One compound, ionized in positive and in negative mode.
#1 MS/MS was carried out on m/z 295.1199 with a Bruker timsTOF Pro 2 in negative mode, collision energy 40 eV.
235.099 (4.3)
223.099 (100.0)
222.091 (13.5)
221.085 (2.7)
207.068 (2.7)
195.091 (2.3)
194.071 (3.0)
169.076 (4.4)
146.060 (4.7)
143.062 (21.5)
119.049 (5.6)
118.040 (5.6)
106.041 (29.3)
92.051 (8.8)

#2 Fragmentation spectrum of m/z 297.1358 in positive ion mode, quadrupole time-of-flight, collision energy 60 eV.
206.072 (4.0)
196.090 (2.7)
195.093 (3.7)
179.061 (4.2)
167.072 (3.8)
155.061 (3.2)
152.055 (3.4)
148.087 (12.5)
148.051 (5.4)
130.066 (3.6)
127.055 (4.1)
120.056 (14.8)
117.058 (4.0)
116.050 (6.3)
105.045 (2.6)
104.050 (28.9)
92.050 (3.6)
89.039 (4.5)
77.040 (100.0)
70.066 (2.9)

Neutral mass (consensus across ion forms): 296.1272 from 295.1199 as [M-H]-, 296.1285 from 297.1358 as [M+H]+
Question: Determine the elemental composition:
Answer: C16H16N4O2
Question: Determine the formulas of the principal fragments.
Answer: from the [M-H]- precursor, 235.099 C14H11N4-; 223.099 C13H11N4-; 143.062 C9H7N2-; 92.051 C6H6N-
Question: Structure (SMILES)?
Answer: CCn1ncc(-c2nn(-c3ccccc3)cc2C(=O)O)c1C
